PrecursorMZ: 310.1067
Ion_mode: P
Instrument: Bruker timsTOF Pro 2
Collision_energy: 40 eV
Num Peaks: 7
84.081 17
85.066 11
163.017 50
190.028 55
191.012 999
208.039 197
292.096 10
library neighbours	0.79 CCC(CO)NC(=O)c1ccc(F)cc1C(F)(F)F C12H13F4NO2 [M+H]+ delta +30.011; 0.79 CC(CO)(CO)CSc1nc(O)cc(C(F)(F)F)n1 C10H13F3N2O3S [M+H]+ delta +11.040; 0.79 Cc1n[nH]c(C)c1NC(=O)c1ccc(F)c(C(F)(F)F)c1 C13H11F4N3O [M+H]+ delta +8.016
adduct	[M+H]+
formula	C13H15F4NO3
groups	amide, alcohol, benzene ring, trifluoromethyl, aryl fluoride
smiles	CCC(CO)(CO)NC(=O)c1cc(C(F)(F)F)ccc1F
